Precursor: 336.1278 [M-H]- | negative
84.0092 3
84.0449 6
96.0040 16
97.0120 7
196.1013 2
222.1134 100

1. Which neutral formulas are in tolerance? C17H23NO4S (+0.9 ppm), C9H22ClF2N5O4 (+6.6 ppm), C12H21F2N5O2S (-9.9 ppm); 49 CHNOPSFCl formulas within 10 ppm
2. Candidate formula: C17H23NO4S
3. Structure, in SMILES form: O=C(O)C12CCC(C(=O)NC(CO)Cc3cccs3)(CC1)CC2
4. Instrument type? Bruker timsTOF Pro 2
5. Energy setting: 60 eV
6. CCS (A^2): 190.7
